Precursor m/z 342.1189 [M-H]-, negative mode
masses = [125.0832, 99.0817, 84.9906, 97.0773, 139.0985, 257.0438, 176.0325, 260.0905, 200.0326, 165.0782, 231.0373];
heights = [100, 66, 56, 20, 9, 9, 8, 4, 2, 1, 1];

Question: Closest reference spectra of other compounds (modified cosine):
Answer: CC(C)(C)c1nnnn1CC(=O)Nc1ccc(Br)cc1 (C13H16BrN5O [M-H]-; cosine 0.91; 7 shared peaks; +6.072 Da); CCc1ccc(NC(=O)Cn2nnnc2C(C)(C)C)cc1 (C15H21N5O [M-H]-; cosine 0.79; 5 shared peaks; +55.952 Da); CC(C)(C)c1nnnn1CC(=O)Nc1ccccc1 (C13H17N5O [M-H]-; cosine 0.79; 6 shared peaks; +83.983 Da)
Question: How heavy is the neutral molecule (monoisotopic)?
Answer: 343.1256
Question: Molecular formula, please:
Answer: C14H16F3N5O2
Question: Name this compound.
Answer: 2-(5-tert-butyl-1H-1,2,3,4-tetrazol-1-yl)-N-[4-(trifluoromethoxy)phenyl]acetamide
Question: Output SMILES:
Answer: CC(C)(C)c1nnnn1CC(=O)Nc1ccc(OC(F)(F)F)cc1
Question: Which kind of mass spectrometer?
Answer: Bruker timsTOF Pro 2
Question: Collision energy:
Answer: 40 eV
Question: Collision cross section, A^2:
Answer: 182.6
